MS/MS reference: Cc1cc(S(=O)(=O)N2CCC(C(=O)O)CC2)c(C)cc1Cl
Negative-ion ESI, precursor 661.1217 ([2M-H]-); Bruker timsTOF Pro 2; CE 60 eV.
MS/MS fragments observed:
286.067, 100 "C13H17ClNO2S-"
218.004, 37 "C8H9ClNO2S-"
202.993, 58 "C8H8ClO2S-"
